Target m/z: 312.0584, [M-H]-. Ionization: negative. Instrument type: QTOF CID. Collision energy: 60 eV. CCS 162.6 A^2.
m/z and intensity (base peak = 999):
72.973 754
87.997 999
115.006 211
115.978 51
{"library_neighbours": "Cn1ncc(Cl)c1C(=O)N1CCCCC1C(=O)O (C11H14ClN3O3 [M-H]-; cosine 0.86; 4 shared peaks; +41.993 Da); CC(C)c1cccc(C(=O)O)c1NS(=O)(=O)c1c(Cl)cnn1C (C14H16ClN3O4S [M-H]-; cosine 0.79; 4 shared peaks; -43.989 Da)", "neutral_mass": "313.0652", "candidate_formulas": "C13H16ClN3O2S (+1.6 ppm), C11H21ClNO3PS (-3.7 ppm), C9H20N3O3PS2 (-8.6 ppm); 63 CHNOPSFCl formulas within 10 ppm", "formula": "C13H16ClN3O2S", "precursor_ion": "C13H15ClN3O2S-", "name": "4-chloro-N-(2-ethyl-6-methylphenyl)-1-methyl-1H-pyrazole-5-sulfonamide", "smiles": "CCc1cccc(C)c1NS(=O)(=O)c1c(Cl)cnn1C"}
